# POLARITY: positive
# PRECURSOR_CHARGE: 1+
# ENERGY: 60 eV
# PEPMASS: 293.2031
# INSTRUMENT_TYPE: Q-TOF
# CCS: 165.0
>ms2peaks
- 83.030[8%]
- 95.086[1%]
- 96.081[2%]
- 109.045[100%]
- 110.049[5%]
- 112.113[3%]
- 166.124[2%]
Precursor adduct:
[M+H]+
Neutral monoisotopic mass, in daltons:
292.1951
Assign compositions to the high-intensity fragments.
112.113 C7H14N+; 109.045 C7H6F+
Telltale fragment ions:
109.045 = fluorobenzyl
Which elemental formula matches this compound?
C17H25FN2O
Ring/double-bond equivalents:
6
Which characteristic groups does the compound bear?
amide; primary amine; benzene ring; piperidine; aryl fluoride
Output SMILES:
CC(Cc1ccc(F)cc1)C(=O)N1CCCC(C)C1CN
